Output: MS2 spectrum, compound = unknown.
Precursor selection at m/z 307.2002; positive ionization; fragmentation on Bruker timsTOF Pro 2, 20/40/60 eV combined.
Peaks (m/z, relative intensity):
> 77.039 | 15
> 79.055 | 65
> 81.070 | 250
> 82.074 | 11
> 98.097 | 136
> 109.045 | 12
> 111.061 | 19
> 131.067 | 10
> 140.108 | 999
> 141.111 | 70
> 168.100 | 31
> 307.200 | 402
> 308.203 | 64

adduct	[M+H]+
formula	C15H25F3N2O
smiles	CC(=O)NC1CCC(NC2CCC(C(F)(F)F)CC2)CC1
name	N-(4-{[4-(trifluoromethyl)cyclohexyl]amino}cyclohexyl)acetamide
